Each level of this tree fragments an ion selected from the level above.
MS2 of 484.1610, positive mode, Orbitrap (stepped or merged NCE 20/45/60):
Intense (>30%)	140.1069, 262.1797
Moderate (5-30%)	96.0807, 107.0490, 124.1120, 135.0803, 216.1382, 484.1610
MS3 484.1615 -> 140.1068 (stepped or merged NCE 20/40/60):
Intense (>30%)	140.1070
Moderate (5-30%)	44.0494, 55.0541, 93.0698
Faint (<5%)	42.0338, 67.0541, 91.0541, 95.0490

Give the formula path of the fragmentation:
C26H30NO4S2+ -(C18H16O3S2)-> C8H14NO+
Q: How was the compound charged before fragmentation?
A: [M]+
Q: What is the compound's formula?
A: C26H30NO4S2+
Q: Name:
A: Aclidinium
Q: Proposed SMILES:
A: O=C(OC1C[N+]2(CCCOc3ccccc3)CCC1CC2)C(O)(c1cccs1)c1cccs1
